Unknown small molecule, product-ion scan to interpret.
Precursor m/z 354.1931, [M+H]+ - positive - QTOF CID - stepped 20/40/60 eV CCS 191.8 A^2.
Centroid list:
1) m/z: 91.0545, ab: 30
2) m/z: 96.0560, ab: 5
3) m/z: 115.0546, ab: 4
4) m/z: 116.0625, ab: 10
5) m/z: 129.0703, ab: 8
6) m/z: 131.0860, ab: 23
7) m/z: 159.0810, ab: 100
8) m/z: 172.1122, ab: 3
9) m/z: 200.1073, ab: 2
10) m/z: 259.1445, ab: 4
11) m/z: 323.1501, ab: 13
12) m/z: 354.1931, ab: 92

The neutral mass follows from [M+H]+ as 354.1931 - 1.0073 = 353.1858 Da.
Got 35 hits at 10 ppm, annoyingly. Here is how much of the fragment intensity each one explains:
C16H24FN5O3 -1.4 ppm, 94%
C19H23N5O2 +1.8 ppm, 94%
C18H27NO6 +5.6 ppm, 94%
Both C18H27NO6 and C19H23N5O2 rationalize the MS/MS pattern to the same extent, and the correct formula is C19H23N5O2 (+1.8 ppm, RDBE 11).
Main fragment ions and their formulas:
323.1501 C18H19N4O2+, loss of methylamine (CH5N)
159.0810 C11H11O+, loss of C8H13N5O
131.0860 C10H11+, loss of C9H13N5O2
116.0625 C9H8+, loss of C10H16N5O2
91.0545 C7H7+, loss of C12H17N5O2; benzyl/tropylium
Explained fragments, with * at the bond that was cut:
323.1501 *C(=O)C1Cn2c(C)nnc2CN1C(=O)c1ccc2c(c1)CCCC2
159.0810 *C(=O)c1ccc2c(c1)CCCC2
131.0860 *c1ccc2c(c1)CCCC2
Correct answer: CNC(=O)C1Cn2c(C)nnc2CN1C(=O)c1ccc2c(c1)CCCC2 with formula C19H23N5O2
Because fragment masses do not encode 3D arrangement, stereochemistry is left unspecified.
